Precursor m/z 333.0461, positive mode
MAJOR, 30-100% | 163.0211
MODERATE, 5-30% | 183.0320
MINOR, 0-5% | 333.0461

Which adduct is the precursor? [M+H]+
Provide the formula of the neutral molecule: C16H13ClN2O2S
Which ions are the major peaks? 183.0320 C8H8ClN2O+, 163.0211 C9H7OS+
SMILES: O=C(NCc1cc(-c2ccco2)cs1)Nc1ccccc1Cl
Which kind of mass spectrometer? Orbitrap ID-X
Which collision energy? NCE 15%
